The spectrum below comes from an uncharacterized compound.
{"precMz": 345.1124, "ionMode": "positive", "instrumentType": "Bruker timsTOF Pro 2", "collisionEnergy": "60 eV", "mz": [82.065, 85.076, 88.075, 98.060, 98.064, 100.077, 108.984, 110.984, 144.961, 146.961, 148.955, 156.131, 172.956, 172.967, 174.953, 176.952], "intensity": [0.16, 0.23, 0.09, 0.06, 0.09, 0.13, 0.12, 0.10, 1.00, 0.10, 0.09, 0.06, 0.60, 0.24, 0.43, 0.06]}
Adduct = [M+H]+
Neutral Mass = 344.1058
Precursor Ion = C16H23Cl2N2O2+
Fragments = 172.956 C7H3Cl2O+; 144.961 C6H3Cl2+; 100.077 C5H10NO+; 85.076 C4H9N2+; 82.065 C5H8N+
Diagnostic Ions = 100.077 = methylene-morpholinium
Formula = C16H22Cl2N2O2
Rdbe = 6
Groups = amide; tertiary amine; benzene ring; morpholine; aryl chloride
Smiles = CC(C)CN1CCOC(CNC(=O)c2cc(Cl)cc(Cl)c2)C1
Name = 3,5-dichloro-N-{[4-(2-methylpropyl)morpholin-2-yl]methyl}benzamide
